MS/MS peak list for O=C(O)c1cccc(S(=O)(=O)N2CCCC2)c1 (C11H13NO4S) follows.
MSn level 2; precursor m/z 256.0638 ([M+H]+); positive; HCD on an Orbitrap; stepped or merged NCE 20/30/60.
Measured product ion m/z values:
[43.0418:8] (C2H5N+)
[45.0336:7]
[63.9979:7]
[65.0387:22]
[70.0651:100] (C4H8N+)
[71.0729:44] (C4H9N+)
[79.0212:34]
[121.0288:7] (C7H5O2+)
[139.0397:8]
[184.9906:7] (C7H5O4S+)
[214.0172:6] (C8H8NO4S+)
[256.0636:66] (C11H14NO4S+)
